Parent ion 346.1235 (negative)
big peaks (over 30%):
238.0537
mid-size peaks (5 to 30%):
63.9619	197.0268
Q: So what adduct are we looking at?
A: [M-H]-
Q: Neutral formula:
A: C17H21N3O3S
Q: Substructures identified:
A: sulfonamide; benzene ring; pyrazole
Q: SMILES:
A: CC1Cc2cc(S(=O)(=O)NC3CC(Cn4cccn4)C3)ccc2O1
Q: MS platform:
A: Orbitrap ID-X
Q: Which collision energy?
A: NCE 45%
